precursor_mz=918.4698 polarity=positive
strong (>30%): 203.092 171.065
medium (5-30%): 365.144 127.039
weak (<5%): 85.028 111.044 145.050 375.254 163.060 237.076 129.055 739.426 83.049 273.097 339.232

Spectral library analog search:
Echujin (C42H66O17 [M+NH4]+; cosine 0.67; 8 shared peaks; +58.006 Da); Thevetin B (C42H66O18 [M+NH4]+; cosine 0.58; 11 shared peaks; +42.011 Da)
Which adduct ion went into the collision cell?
[M+NH4]+
So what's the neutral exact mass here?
900.4355
Elemental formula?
C44H68O19
What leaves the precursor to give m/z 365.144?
C29H47NO9
Class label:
Steroid lactones
What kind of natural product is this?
Terpenoids; Steroids
Groups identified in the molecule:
ester; lactone; alcohol; methoxy; glycoside; steroid-type tetracycle
Exam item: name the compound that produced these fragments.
challenge-055
Deduced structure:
COC1CC(OC2CCC3(C)C(CCC4C3CCC3(C)C(C5=CC(=O)OC5)C(OC(C)=O)CC43O)C2)OC(C)C1OC1OC(COC2OC(CO)C(O)C(O)C2O)C(O)C(O)C1O
Where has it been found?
Nerium oleander
Which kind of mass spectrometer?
Orbitrap ID-X
CE:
NCE 20
